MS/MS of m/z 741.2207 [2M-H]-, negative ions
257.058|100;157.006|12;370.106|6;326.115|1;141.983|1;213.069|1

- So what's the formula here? C17H22ClNO6
- Elemental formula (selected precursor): C34H43Cl2N2O12-
- For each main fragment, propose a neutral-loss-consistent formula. 370.106 C17H21ClNO6-, 157.006 C7H6ClO2-
- Which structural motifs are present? carboxylic acid, amide, methoxy, benzene ring, morpholine, aryl chloride
- Which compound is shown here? 4-[3-chloro-5-methoxy-4-(2-methylpropoxy)benzoyl]morpholine-3-carboxylic acid
- Proposed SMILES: COc1cc(C(=O)N2CCOCC2C(=O)O)cc(Cl)c1OCC(C)C
- Which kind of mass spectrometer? Bruker timsTOF Pro 2
- Collision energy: 60 eV
- Collision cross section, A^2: 257.8
